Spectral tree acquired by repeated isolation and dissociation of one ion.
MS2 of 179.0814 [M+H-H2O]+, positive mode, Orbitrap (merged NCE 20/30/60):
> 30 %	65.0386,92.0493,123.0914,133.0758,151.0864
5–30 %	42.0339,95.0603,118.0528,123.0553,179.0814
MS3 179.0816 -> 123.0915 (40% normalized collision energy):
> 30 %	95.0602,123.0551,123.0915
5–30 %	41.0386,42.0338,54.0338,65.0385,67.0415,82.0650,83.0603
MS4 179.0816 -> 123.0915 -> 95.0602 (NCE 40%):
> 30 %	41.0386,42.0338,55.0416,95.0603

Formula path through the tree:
C9H11N2O2+ -(C2O2)-> C7H11N2+ -(C2H4)-> C5H7N2+
- Determine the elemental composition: C9H12N2O3
- Molecular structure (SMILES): n1(C)cc(C(=O)O)c(C2CCOC2)n1
